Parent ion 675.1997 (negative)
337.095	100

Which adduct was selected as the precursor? [2M-H]-
MolecularFormula: C16H19ClN2O4
Instrument: Bruker timsTOF Pro 2
Collision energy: 20 eV
CCS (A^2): 254.8
